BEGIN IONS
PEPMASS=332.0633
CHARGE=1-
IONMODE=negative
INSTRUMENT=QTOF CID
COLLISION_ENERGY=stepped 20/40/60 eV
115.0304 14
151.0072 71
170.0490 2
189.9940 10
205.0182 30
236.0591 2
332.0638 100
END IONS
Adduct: [M-H]-
Neutral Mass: 333.0703
Precursor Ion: C16H15ClN3OS-
Fragments: 205.0182 C10H6ClN2O-; 151.0072 C7H4ClN2-; 115.0304 C7H3N2-
Formula: C16H16ClN3OS
Rdbe: 10
Groups: amide; tertiary amine; nitrile; benzene ring; thiophene; aryl chloride
Smiles: CC(C(=O)Nc1ccc(C#N)c(Cl)c1)N(C)Cc1cccs1
